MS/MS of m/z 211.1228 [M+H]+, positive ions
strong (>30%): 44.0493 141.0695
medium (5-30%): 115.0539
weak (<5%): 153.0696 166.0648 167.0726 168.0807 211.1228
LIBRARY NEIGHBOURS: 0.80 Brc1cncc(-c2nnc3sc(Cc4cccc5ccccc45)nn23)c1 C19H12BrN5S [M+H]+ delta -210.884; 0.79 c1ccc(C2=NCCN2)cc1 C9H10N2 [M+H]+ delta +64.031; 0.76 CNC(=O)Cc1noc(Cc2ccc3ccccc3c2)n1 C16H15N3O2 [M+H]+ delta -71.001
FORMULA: C14H14N2
CLASS: Naphthalenes
SMILES: c1ccc2c(CC3=NCCN3)cccc2c1
NAME: naphazoline
INSTRUMENT: Orbitrap ID-X
COLLISION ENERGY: 60% (normalized)
